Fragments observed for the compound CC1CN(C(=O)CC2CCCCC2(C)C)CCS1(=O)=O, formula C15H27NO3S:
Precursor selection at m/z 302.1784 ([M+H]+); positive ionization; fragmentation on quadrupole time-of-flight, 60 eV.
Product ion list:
- minor [<5%]: 111.1146 109.1033 93.0690 [C7H9+] 84.0805 [C5H10N+] 79.0533 [C6H7+] 70.0675
- moderate [5-30%]: 150.0583 [C5H12NO2S+] 83.0870 [C6H11+] 81.0700 [C6H9+] 67.0549 [C5H7+]
- major [>30%]: 69.0700 [C5H9+]
